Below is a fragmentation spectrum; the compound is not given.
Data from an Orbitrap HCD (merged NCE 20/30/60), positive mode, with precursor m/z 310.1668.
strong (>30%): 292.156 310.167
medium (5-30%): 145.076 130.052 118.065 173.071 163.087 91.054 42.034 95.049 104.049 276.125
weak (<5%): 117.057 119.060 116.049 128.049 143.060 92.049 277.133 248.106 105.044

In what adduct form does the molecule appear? [M+H]+. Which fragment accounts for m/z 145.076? C9H9N2+. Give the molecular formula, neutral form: C17H19N5O. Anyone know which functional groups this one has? amide, aniline nitrogen, nitrile, benzene ring, pyrazole. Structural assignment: Cc1c(NC(=O)c2cc(C#N)cc(N(C)C)c2)n[nH]c1C1CC1.
